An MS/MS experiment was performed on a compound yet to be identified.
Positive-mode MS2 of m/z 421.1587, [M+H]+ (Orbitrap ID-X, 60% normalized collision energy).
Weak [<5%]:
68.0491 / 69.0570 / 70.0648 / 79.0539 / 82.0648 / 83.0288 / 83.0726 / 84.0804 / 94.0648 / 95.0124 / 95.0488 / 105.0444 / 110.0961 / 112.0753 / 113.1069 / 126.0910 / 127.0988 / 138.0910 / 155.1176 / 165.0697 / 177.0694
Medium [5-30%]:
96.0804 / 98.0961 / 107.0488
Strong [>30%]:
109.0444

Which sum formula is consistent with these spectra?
C21H25FN2O4S
Which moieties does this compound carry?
amide, sulfonamide, benzene ring, piperidine, aryl fluoride
Can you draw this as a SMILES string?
C1CN(C(=O)COc2ccccc2)CCC1CNS(=O)(=O)Cc1cccc(F)c1
